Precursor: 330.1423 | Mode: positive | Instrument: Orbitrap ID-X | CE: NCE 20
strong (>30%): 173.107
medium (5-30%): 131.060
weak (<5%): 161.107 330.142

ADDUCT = [M+H]+
CANDIDATE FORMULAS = C13H15N9O2 (+0.5 ppm), C10H24FN5O2S2 (-1.6 ppm), C18H17F2N3O (+3.2 ppm), C11H25FN3O3PS (+3.6 ppm); 25 CHNOPSFCl formulas within 5 ppm
FORMULA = C18H17F2N3O
FRAGMENTS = 173.107 C11H13N2+; 131.060 C8H7N2+
RDBE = 11
GROUPS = amide, benzene ring, pyrazole, aryl fluoride
SMILES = CC(C)n1nc(CNC(=O)c2ccc(F)c(F)c2)c2ccccc21
NAME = 3,4-DIFLUORO-N-{[1-(PROPAN-2-YL)-1H-INDAZOL-3-YL]METHYL}BENZAMIDE
